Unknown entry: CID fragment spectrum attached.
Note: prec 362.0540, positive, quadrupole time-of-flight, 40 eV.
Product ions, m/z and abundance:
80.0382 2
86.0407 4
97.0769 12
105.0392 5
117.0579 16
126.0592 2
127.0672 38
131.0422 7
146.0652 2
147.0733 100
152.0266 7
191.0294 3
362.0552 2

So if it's [M+H]+, the molecule itself is 362.0540 - 1.0073 = 361.0467 Da.
134 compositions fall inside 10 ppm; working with C14H14ClF2N3O2S (+1.1 ppm; RDBE 8).
Fragment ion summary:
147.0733 C6H9F2N2+, loss of C8H6ClNO2S
131.0422 C5H5F2N2+, loss of C9H10ClNO2S
117.0579 C8H7N+, loss of C6H8ClF2N2O2S
97.0769 C5H9N2+, loss of C9H6ClF2NO2S
The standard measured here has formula C14H14ClF2N3O2S and structure Cc1nn(C)c(S(=O)(=O)N2Cc3cccc(Cl)c3C2)c1C(F)F.
